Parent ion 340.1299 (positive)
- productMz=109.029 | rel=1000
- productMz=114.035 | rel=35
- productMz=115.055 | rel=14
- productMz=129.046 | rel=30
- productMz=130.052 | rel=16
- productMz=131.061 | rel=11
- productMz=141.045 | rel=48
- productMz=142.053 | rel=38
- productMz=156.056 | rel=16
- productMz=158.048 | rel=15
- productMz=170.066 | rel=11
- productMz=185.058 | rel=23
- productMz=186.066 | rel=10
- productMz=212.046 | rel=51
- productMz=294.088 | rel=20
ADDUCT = [M+H]+
FORMULA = C18H17N3O4
FRAGMENTS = 212.046 C11H6N3O2+, 141.045 C9H5N2+, 109.029 C6H5O2+
SMILES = CCOC(=O)c1ccn(-c2cccc(NC(=O)c3ccoc3C)c2)n1
INSTRUMENT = Bruker timsTOF Pro 2
COLLISION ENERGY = 60 eV
CCS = 187.6
